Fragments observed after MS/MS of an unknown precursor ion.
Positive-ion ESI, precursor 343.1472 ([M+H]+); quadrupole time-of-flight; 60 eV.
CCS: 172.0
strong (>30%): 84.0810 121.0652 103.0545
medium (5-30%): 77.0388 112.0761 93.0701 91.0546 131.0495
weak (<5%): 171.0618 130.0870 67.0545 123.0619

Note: [M+H]+ assumed; M = 343.1472 - 1.0073 = 342.1399 Da.
Elemental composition C16H20F2N2O4 (+2.4 ppm, RDBE 7), picked from 65 formulas within 10 ppm.
With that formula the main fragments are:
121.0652 C8H9O+, loss of C8H12F2N2O3
112.0761 C6H10NO+, loss of C10H11F2NO3
103.0545 C8H7+, loss of C8H14F2N2O4
93.0701 C7H9+, loss of C9H12F2N2O4
91.0546 C7H7+, loss of C9H14F2N2O4; benzyl/tropylium
84.0810 C5H10N+, loss of C11H11F2NO4; tetrahydropyridinium (piperidine type)
77.0388 C6H5+, loss of C10H16F2N2O4; phenyl
Q: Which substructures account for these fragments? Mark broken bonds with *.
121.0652 *Oc1cccc(C(*)C)c1
103.0545 *c1cccc(C(*)C)c1
84.0810 *C1CCCN(*)C1
77.0388 *c1cccc(*)c1
The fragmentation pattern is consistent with CC(NC(=O)N1CCCC(C(=O)O)C1)c1cccc(OC(F)F)c1, formula C16H20F2N2O4.
